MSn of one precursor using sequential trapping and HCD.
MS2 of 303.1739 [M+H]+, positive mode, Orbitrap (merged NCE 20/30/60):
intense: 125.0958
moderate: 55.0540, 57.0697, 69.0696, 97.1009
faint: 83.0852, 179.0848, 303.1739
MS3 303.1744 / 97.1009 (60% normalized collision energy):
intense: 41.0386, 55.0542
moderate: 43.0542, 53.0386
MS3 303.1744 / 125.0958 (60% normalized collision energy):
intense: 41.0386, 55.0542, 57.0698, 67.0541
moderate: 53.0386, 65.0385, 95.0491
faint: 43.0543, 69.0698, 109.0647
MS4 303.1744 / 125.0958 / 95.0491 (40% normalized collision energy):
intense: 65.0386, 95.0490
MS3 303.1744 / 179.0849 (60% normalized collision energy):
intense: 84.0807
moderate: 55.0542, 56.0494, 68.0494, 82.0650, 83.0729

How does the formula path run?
C14H27N2O3S+, minus C7H14N2O3S gives C7H13+
C14H27N2O3S+, minus C6H14N2O2S gives C8H13O+, minus C2H6 gives C6H7O+
C14H27N2O3S+, minus C8H12O gives C6H15N2O2S+
Q: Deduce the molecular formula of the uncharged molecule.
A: C14H26N2O3S
Q: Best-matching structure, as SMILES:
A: CC1(C)C(C(=O)NCC2CCN(S(C)(=O)=O)C2)C1(C)C
Q: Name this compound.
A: N-[(1-methanesulfonylpyrrolidin-3-yl)methyl]-2,2,3,3-tetramethylcyclopropane-1-carboxamide
